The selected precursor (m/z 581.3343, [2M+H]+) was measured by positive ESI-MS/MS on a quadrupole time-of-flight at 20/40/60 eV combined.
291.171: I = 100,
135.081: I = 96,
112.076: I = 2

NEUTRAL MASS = 290.1630
FORMULA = C16H22N2O3
SMILES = COc1cc(C)cc(CNC(=O)C2CC(C)CC(=O)N2)c1
